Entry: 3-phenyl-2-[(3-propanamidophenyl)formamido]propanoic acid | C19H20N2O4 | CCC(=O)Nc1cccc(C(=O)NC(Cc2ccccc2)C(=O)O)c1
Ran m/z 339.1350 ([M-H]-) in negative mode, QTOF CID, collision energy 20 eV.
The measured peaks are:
135.056 2 C7H7N2O-
148.077 7 C9H10NO-
176.071 2 C10H10NO2-
191.083 18 C10H11N2O2-
203.083 19 C11H11N2O2-
239.120 28 C15H15N2O-
293.129 2 C18H17N2O2-
295.146 100 C18H19N2O2-
339.136 95 C19H19N2O4-
Ion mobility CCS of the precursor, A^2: 187.9
